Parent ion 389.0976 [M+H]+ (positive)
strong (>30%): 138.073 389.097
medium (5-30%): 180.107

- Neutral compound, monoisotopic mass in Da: 388.0893
- Formula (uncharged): C19H17FN2O4S
- IHD? 12
- Propose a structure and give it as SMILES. O=c1ccc2cc(S(=O)(=O)N3CCN(c4ccccc4F)CC3)ccc2o1
- Instrument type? Bruker timsTOF Pro 2
- Collision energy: stepped 20/40/60 eV
- CCS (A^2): 190.0
